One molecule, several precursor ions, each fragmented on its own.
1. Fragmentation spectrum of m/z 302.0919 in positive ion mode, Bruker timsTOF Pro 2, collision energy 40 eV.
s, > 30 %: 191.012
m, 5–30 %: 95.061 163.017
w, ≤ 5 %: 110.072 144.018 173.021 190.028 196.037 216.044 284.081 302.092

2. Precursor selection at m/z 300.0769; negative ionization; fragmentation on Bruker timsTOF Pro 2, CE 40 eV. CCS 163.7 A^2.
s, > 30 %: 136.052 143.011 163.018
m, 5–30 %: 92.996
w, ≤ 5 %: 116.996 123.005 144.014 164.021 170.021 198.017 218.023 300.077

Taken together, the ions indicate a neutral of 301.0846 from 302.0919 as [M+H]+, 301.0842 from 300.0769 as [M-H]-.
1. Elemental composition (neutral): C13H11F4N3O
2. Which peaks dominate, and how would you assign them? from the [M-H]- precursor, 163.018 C7H3F4-, 143.011 C7H2F3-, 136.052 C6H6N3O-
3. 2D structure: Cc1n[nH]c(C)c1NC(=O)c1ccc(F)c(C(F)(F)F)c1
